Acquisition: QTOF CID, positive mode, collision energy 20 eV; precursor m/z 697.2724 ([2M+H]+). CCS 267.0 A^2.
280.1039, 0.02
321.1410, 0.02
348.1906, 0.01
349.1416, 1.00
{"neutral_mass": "348.1335", "formula": "C18H16N6O2", "fragments": "349.1416 C18H17N6O2+", "rdbe": "14"}
